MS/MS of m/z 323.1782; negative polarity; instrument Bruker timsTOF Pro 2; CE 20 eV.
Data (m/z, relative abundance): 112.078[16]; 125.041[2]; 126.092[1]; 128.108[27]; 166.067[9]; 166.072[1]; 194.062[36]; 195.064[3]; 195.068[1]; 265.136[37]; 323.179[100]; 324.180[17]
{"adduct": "[M-H]-", "candidate_formulas": "C17H25FN2O3 (+1.7 ppm), C15H27F3N2S (+2.4 ppm), C15H30FO4P (-3.4 ppm), C16H30ClFO3 (-3.9 ppm), C25H24 (-7.2 ppm); 27 CHNOPSFCl formulas within 10 ppm", "formula": "C17H25FN2O3", "fragments": "265.136 C14H18FN2O2-, 194.062 C10H9FNO2-, 128.108 C7H14NO-, 112.078 C6H10NO-", "smiles": "C(C)(C)(O)C1CCCN1C(=O)NC(C)c1ccc(F)c(OC)c1"}
